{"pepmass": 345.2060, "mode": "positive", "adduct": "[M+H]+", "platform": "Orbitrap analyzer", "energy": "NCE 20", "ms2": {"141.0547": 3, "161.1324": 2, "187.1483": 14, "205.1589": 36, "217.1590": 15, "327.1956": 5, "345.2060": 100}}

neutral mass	344.1988
precursor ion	C21H29O4+
fragments	327.1956 C21H27O3+, 217.1590 C15H21O+, 205.1589 C14H21O+, 187.1483 C14H19+
neutral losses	H2O (water) to 327.1956
formula	C21H28O4
rdbe	8
class	Naphthopyrans
groups	ketone
smiles	CC1CC(=O)C2=C(O1)OC1(C)CCC3C(C)(C)C=CC(=O)C3(C)C1C2
